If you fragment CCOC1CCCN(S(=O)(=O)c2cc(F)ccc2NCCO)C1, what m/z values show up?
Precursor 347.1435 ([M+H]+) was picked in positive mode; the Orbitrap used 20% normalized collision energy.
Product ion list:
- >30%: 301.1017 [C13H18FN2O3S+] / 84.0807 [C5H10N+] / 347.1431 [C15H24FN2O4S+]
- 5-30%: 283.1819 / 130.1226 [C7H16NO+] / 218.0282 [C8H9FNO3S+] / 155.0740 / 237.1399
